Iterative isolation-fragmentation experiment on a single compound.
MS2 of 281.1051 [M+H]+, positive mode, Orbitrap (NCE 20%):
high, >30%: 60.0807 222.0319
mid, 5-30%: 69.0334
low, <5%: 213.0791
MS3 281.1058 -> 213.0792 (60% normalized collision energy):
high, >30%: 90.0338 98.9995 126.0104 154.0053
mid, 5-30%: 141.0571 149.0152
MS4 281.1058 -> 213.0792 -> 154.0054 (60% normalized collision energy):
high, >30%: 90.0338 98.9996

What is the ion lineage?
C14H18ClN2O2+ -(C4H4O)-> C10H14ClN2O+ -(C3H9N)-> C7H5ClNO+
FORMULA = C14H17ClN2O2
SMILES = CC(C)NC(=O)c1ccc(Cl)cc1NC(=O)C1CC1
